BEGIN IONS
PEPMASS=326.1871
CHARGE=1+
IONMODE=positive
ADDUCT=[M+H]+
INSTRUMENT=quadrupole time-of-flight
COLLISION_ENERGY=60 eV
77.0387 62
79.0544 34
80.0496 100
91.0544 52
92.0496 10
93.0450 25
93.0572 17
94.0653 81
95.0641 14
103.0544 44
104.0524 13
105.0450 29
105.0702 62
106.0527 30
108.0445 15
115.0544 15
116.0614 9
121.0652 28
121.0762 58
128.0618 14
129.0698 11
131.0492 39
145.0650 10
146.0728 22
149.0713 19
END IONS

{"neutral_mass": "325.1790", "formula": "C19H23N3O2", "rdbe": "10", "smiles": "COc1ccccc1C1(CNC(=O)c2cn(C)nc2C2CC2)CC1"}
